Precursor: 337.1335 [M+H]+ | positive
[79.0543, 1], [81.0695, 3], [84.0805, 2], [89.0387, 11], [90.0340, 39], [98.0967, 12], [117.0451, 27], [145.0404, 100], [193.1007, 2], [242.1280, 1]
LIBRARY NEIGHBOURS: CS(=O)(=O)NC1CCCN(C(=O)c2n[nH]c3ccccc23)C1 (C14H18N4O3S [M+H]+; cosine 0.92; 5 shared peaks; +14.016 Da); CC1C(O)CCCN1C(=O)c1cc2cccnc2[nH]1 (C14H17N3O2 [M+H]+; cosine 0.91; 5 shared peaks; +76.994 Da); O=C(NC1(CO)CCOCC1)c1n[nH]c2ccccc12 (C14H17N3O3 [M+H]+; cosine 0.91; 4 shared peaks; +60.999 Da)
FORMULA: C15H20N4O3S
FRAGMENTS: 145.0404 C8H5N2O+; 117.0451 C7H5N2+; 98.0967 C6H12N+; 90.0340 C6H4N+
SMILES: CS(=O)(=O)NCC1CCCCN1C(=O)c1n[nH]c2ccccc12
INSTRUMENT: Bruker timsTOF Pro 2
COLLISION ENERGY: 60 eV
CCS: 173.0
